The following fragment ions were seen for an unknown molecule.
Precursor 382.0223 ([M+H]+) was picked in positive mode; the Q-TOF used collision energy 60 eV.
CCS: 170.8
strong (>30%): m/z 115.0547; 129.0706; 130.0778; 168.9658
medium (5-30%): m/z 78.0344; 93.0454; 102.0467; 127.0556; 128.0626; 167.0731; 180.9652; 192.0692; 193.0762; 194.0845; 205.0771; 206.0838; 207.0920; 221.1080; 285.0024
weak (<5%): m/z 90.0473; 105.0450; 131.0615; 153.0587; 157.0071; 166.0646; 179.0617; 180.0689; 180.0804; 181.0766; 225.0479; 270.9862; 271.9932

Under [M+H]+, neutral M equals 382.0223 - 1.0073 = 381.0150 Da.
The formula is C15H16BrN3O2S (+1.0 ppm, RDBE 9).
Fragment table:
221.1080 C15H13N2+, loss of BrH4NO2S
168.9658 C7H6Br+, loss of C8H11N3O2S
130.0778 C10H10+, loss of C5H7BrN3O2S
129.0706 C10H9+, loss of C5H8BrN3O2S
128.0626 C10H8+, loss of C5H9BrN3O2S
127.0556 C10H7+, loss of C5H10BrN3O2S
115.0547 C9H7+, loss of C6H10BrN3O2S
93.0454 C5H5N2+, loss of C10H12BrNO2S
78.0344 C5H4N+, loss of C10H13BrN2O2S
Give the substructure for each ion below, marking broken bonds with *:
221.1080 *c1ccccc1C1(CNc2ncccc2*)CC1
130.0778 *CC1(c2ccccc2*)CC1
129.0706 *CC1(c2ccccc2*)CC1
128.0626 *CC1(c2ccccc2*)CC1
Result: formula C15H16BrN3O2S, SMILES NS(=O)(=O)c1cccnc1NCC1(c2ccccc2Br)CC1
